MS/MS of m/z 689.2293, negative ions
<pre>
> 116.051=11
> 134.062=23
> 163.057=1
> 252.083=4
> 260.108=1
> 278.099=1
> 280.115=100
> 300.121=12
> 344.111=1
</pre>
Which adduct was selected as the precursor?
[2M-H]-
Molecular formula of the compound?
C19H17F2NO3
Note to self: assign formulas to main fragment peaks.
300.121 C18H16F2NO-; 280.115 C18H15FNO-; 252.083 C16H11FNO-; 134.062 C8H8NO-; 116.051 C8H6N-
Please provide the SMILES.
c1ccc(CC(=O)O)cc1C(=O)NC1(c2c(F)cccc2F)CCC1
Which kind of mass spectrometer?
Bruker timsTOF Pro 2
CE:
40 eV
Collision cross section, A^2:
248.6
